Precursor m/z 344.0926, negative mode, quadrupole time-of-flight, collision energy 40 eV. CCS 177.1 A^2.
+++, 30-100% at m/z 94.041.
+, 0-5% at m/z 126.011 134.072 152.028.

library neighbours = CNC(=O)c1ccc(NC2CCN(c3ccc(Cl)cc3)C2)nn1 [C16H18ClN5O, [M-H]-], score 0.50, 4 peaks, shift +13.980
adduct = [M-H]-
formula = C16H16ClN5O2
fragments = 126.011 C6H5ClN-; 94.041 C4H4N3-
name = 3-[1-(2-chlorophenyl)-2-oxopiperidin-3-yl]-1-(pyrimidin-4-yl)urea
smiles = c1cc(NC(=O)NC2CCCN(c3ccccc3Cl)C2=O)ncn1
